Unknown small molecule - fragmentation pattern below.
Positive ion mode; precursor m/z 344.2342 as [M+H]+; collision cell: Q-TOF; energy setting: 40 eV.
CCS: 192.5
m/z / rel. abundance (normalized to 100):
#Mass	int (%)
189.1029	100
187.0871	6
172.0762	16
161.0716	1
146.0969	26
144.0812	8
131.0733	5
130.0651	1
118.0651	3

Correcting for [M+H]+, the parent compound comes out at 344.2342 - 1.0073 = 343.2269 Da.
We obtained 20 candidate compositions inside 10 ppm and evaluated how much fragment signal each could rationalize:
C11H31FN7O2P +2.4 ppm, 61%
C20H29N3O2 +2.8 ppm, 100%
C15H30ClN7 +5.2 ppm, 61%
C25H29N -9.0 ppm, 26%
We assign C20H29N3O2, which fits the MS/MS peaks best (+2.8 ppm; RDBE = 8).
Main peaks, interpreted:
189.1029 C11H13N2O+, loss of C9H17NO
187.0871 C11H11N2O+, loss of C9H19NO
172.0762 C11H10NO+, loss of C9H20N2O
146.0969 C10H12N+, loss of C10H18N2O2
144.0812 C10H10N+, loss of C10H20N2O2
Give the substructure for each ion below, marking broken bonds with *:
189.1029 *CN1CCCc2c(C(N)=O)cccc21
187.0871 *CN1CCCc2c(C(N)=O)cccc21
146.0969 *CN1CCCc2c(*)cccc21
144.0812 *CN1CCCc2c(*)cccc21
Conclusion: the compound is C1CCN(CC(=O)N(C)C2CCC(C)CC2)c2cccc(C(N)=O)c21, formula C20H29N3O2.
Stereoisomers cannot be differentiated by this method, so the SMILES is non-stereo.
